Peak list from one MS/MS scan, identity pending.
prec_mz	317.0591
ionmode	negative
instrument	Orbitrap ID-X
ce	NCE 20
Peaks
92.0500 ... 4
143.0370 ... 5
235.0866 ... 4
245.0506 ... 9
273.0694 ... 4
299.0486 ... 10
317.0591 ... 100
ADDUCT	[M-H]-
NEUTRAL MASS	318.0674
PRECURSOR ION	C15H13N2O4S-
FRAGMENTS	299.0486 C15H11N2O3S-; 273.0694 C14H13N2O2S-; 92.0500 C6H6N-
NEUTRAL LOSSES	H2O (water) to 299.0486
FORMULA	C15H14N2O4S
RDBE	10
CLASS	Phenylpropanoids and polyketides > Cinnamic acids and derivatives
GROUPS	amide, aniline nitrogen, sulfonamide, benzene ring
SMILES	O=C(C=Cc1cccc(S(=O)(=O)Nc2ccccc2)c1)NO
NAME	Belinostat
